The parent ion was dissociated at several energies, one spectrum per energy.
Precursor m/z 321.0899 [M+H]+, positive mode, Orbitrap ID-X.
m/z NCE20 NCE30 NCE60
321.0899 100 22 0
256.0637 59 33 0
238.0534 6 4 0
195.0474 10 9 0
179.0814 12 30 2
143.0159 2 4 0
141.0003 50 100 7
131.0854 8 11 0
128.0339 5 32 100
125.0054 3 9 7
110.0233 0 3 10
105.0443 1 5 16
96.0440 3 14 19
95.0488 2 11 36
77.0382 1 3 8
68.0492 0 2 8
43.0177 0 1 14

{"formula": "C15H16N2O4S", "smiles": "c1(C(=O)N2CCC(S(=O)(=O)c3ccccc3)C2)cc(C)on1"}
